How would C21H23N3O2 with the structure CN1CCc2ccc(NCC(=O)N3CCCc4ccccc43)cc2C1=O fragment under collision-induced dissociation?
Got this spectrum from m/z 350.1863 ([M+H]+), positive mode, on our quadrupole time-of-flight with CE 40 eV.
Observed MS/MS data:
**s (> 30 %)** 189.103
**m (5–30 %)** 132.081	134.097
**w (≤ 5 %)** 106.065	146.061	187.087
CCS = 183.6
